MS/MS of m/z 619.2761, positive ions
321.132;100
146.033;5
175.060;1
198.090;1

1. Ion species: [2M+Na]+
2. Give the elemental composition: C16H18N4O2
3. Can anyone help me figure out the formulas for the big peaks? 321.132 C16H18N4NaO2+, 146.033 C5H5N3NaO+
4. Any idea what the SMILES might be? Cn1ccc(NC(=O)N2CC=C(c3ccc(O)cc3)CC2)n1
5. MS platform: Bruker timsTOF Pro 2
6. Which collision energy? 20/40/60 eV combined
7. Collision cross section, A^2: 267.6
